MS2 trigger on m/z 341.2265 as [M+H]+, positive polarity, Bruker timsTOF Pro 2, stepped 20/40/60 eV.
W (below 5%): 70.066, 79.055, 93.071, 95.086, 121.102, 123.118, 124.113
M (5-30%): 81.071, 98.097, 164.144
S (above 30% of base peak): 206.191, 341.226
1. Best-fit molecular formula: C18H32N2O2S
2. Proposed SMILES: CC1=CCCC(C)C1CN1CCC(N2CCS(=O)(=O)CC2)CC1
3. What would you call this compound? 4-{1-[(2,6-dimethylcyclohex-2-en-1-yl)methyl]piperidin-4-yl}-1lambda6-thiomorpholine-1,1-dione
